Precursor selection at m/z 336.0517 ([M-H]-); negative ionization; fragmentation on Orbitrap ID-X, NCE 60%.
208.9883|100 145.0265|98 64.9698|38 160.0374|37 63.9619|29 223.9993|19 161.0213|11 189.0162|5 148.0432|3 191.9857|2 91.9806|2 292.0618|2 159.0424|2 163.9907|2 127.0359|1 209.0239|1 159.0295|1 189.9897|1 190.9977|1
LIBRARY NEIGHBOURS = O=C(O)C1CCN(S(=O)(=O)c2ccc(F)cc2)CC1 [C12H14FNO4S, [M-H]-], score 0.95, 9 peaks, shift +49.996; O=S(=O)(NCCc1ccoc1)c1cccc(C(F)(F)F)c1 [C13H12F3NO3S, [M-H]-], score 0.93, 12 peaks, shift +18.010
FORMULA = C13H14F3NO4S
SMILES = O=C(O)CC1CCCN1S(=O)(=O)c1cccc(C(F)(F)F)c1
